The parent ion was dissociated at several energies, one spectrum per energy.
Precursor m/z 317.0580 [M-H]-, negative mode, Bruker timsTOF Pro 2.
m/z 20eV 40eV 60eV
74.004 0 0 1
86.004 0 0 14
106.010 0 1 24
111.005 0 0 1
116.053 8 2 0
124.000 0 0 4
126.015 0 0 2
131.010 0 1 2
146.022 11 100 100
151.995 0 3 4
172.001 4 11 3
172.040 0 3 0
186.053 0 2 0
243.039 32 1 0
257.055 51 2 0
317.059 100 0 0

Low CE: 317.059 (C13H12F3N2O2S-) most intense. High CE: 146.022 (C6H3F3N-) most intense.
{"fragments": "257.055 C11H8F3N2O2-; 172.001 C7HF3NO-; 146.022 C6H3F3N-; 106.010 C6HFN-", "formula": "C13H13F3N2O2S", "smiles": "CC1CN(C(=O)C(=O)Nc2cc(F)c(F)c(F)c2)CCS1"}
